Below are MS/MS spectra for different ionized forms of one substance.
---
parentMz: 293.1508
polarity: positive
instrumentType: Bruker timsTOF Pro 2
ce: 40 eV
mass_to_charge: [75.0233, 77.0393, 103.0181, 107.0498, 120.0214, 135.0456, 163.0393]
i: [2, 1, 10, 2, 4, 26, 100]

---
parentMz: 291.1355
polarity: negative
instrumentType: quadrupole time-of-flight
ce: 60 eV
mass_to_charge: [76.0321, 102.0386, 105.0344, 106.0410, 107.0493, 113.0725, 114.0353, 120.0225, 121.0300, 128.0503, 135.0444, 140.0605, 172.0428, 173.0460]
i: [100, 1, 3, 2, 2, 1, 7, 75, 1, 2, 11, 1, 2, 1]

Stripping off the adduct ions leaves 292.1435 from 293.1508 as [M+H]+, 292.1428 from 291.1355 as [M-H]-.
Formula: C15H20N2O4
Fragments: from the [M+H]+ precursor, 163.0393 C9H7O3+, 135.0456 C8H7O2+, 120.0214 C7H4O2+, 103.0181 C7H3O+
Smiles: CCCNC(=O)C(C)NC(=O)c1ccc(C(=O)OC)cc1
Name: methyl 4-{[1-(propylcarbamoyl)ethyl]carbamoyl}benzoate
